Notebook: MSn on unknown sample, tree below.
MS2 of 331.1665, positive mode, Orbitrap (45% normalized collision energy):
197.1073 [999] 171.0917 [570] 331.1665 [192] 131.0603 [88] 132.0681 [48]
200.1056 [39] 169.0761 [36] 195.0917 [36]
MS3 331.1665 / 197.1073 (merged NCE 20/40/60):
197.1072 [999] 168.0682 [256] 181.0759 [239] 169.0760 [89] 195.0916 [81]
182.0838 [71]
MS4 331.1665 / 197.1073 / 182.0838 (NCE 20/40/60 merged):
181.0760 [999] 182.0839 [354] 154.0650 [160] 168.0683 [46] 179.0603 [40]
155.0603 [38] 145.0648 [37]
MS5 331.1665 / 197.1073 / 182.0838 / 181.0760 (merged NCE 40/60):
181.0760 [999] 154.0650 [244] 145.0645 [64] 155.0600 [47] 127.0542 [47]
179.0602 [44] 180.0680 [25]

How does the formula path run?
C19H19N6+, minus C6H6N4 gives C13H13N2+, minus CH3 gives C12H10N2+, minus H gives C12H9N2+
{"adduct": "[M+H]+", "formula": "C19H18N6", "smiles": "c1cnc2nc(C3CCN(c4nccn5nccc45)CC3)ccc2c1"}
